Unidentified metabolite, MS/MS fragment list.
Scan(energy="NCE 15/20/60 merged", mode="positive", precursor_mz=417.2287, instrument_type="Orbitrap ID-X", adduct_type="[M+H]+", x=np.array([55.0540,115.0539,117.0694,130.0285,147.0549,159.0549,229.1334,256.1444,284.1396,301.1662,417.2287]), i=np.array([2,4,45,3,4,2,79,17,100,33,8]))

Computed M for [M+H]+: 417.2287 - 1.0073 = 416.2214
51 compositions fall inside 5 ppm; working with C25H28N4O2 (+0.5 ppm; RDBE 14).
Subformula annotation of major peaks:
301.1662 C16H21N4O2+, loss of C9H8
284.1396 C16H18N3O2+, loss of C9H11N
256.1444 C15H18N3O+, loss of C10H11NO
117.0694 C9H9+, loss of C16H20N4O2
115.0539 C9H7+, loss of C16H22N4O2
Matched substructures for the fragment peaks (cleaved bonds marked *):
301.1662 *NC(=O)Cn1nc(N2CCCCCC2)c2ccccc2c1=O
284.1396 *C(=O)Cn1nc(N2CCCCCC2)c2ccccc2c1=O
256.1444 *Cn1nc(N2CCCCCC2)c2ccccc2c1=O
117.0694 *C1CCc2ccccc21
Name: 2-[4-(AZEPAN-1-YL)-1-OXO-1,2-DIHYDROPHTHALAZIN-2-YL]-N-(2,3-DIHYDRO-1H-INDEN-1-YL)ACETAMIDE; Formula: C25H28N4O2; SMILES: O=C(Cn1nc(N2CCCCCC2)c2ccccc2c1=O)NC1CCc2ccccc21
